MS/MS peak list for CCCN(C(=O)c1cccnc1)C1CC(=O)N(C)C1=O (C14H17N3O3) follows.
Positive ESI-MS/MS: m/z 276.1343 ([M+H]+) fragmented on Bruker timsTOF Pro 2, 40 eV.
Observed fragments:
78.035 : 81 = C5H4N+
80.050 : 15 = C5H6N+
84.046 : 5 = C4H6NO+
105.045 : 7 = C6H5N2+
106.029 : 100 = C6H4NO+
108.045 : 40 = C6H6NO+
112.040 : 35 = C5H6NO2+
112.076 : 4 = C6H10NO+
123.056 : 10 = C6H7N2O+
135.056 : 6 = C7H7N2O+
165.103 : 6 = C9H13N2O+
175.051 : 6 = C9H7N2O2+
CCS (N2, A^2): 169.0
